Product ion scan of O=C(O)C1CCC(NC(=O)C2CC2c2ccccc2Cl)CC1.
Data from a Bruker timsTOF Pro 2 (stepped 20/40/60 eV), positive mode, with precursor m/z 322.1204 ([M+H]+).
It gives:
(322.1215, 1.000) C17H21ClNO3+
(276.1154, 0.190) C16H19ClNO+
(196.0532, 0.838) C10H11ClNO+
(179.0257, 0.179) C10H8ClO+
(144.0574, 0.576)
(125.0150, 0.217) C7H6Cl+
(117.0698, 0.079) C9H9+
(116.0624, 0.174) C9H8+
(115.0548, 0.236) C9H7+
(109.0650, 0.093) C7H9O+
(84.0447, 0.119) C4H6NO+
(81.0702, 0.673) C6H9+
(79.0543, 0.183) C6H7+
